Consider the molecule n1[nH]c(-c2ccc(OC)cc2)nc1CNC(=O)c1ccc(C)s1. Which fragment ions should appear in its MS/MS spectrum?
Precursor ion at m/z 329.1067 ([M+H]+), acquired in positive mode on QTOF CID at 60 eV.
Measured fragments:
125.0061 [100] / 97.0108 [21] / 134.0606 [10]
Collision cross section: 180.6
